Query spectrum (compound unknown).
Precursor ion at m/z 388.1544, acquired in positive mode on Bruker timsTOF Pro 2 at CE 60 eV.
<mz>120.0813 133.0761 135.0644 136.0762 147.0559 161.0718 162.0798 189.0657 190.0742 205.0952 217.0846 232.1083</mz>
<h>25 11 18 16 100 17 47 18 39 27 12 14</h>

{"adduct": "[M+H]+", "formula": "C19H22ClN5O2", "smiles": "Cc1noc2nc(C(C)C)cc(C(=O)N3CCC(n4cc(Cl)cn4)CC3)c12", "name": "4-(4-chloro-1H-pyrazol-1-yl)-1-[3-methyl-6-(propan-2-yl)-[1,2]oxazolo[5,4-b]pyridine-4-carbonyl]piperidine"}
